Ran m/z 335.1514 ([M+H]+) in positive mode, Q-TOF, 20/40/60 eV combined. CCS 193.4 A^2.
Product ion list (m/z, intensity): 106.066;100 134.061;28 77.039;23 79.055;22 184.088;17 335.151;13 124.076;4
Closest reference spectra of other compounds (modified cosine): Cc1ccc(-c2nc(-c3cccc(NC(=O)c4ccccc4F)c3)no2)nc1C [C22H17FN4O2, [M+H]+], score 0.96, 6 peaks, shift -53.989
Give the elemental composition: C19H18N4O2
Contained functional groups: amide, benzene ring, pyridine
Enter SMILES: Cc1ccc(-c2nc(-c3ccc(C(=O)NC4CC4)cc3)no2)nc1C
What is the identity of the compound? N-cyclopropyl-4-[5-(5,6-dimethylpyridin-2-yl)-1,2,4-oxadiazol-3-yl]benzamide
